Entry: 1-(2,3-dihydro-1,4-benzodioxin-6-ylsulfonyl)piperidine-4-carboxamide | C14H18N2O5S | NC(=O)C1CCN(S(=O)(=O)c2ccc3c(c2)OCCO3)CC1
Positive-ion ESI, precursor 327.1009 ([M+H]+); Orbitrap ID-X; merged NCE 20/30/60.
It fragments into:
w, up to 5%	111.0915 [C6H11N2+]
m, 5 to 30%	82.0650 [C5H8N+]; 107.0127 [C6H3O2+]; 151.0389; 327.1010 [C14H19N2O5S+]
s, over 30%	153.0545; 163.0501; 199.0058 [C8H7O4S+]; 228.0324 [C9H10NO4S+]; 282.0796 [C13H16NO4S+]; 310.0744 [C14H16NO5S+]
